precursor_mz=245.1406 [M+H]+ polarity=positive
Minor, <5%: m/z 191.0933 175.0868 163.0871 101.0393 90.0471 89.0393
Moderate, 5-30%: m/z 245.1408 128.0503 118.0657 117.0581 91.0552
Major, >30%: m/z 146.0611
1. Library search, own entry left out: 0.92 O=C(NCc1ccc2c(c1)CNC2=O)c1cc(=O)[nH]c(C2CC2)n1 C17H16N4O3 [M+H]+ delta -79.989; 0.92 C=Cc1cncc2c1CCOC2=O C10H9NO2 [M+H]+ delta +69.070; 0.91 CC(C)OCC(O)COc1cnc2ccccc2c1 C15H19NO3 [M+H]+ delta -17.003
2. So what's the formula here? C13H16N4O
3. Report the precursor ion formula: C13H17N4O+
4. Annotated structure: Oc1ccc(-n2cc(CNCC3CC3)nn2)cc1
5. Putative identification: 4-(4-{[(cyclopropylmethyl)amino]methyl}-1H-1,2,3-triazol-1-yl)phenol
6. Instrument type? Bruker timsTOF Pro 2
7. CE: 20/40/60 eV combined
8. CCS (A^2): 164.5
